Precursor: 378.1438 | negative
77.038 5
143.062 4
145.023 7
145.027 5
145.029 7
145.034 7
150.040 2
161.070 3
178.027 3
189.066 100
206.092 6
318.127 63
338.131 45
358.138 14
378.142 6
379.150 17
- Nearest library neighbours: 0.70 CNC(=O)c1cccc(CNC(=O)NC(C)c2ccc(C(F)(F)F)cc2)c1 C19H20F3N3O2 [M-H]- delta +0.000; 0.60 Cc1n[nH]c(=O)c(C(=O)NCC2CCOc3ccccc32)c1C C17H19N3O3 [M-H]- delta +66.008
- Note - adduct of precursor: [M-H]-
- Which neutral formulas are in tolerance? C19H20F3N3O2 (+0.8 ppm), C11H27FN3O8P (-2.4 ppm), C16H27ClFN3O2S (+3.8 ppm), C18H28Cl2FNO2 (+7.8 ppm), C15H27Cl2N5O2 (-8.2 ppm); 92 CHNOPSFCl formulas within 10 ppm
- Identify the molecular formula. C19H20F3N3O2
- Which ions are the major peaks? 338.131 C19H17FN3O2-, 318.127 C19H16N3O2-, 189.066 C8H8F3N2-
- Which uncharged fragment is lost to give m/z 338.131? F2H2
- Key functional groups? amide, urea, benzene ring, trifluoromethyl
- Any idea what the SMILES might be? CNC(=O)c1ccc(CNC(=O)NC(C)c2ccc(C(F)(F)F)cc2)cc1
- MS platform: Bruker timsTOF Pro 2
- Collision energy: 20/40/60 eV combined
- Collision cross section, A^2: 189.7
